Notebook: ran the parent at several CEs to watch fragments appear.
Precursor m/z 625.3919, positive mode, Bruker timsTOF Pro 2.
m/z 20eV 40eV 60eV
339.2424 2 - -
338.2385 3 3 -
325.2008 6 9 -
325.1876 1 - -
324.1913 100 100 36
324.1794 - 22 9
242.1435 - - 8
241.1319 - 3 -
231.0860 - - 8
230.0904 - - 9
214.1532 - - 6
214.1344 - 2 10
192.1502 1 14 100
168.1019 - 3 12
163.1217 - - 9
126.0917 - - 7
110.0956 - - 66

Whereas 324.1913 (C15H23N7Na+) is the most intense fragment under gentle conditions, 192.1502 (C11H18N3+) prevails under harsh ones.
Which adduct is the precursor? [2M+Na]+
What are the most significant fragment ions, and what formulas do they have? 324.1913 C15H23N7Na+, 192.1502 C11H18N3+
Anyone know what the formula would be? C15H23N7
Structural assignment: Cc1cnn(CC2CCCCN2Cc2nnnn2C2CC2)c1
